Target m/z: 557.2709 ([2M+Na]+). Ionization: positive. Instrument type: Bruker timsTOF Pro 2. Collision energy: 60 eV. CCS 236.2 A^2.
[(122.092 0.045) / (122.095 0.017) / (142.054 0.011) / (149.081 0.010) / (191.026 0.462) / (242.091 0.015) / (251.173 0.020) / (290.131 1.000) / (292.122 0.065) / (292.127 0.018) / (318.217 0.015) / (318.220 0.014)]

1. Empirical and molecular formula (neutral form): C13H21N3OS
2. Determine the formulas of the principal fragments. 290.131 C13H21N3NaOS+, 191.026 C7H8N2NaOS+
3. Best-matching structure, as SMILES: C1(C(C)N(C)C(=O)NCc2ncc(CC)s2)CC1
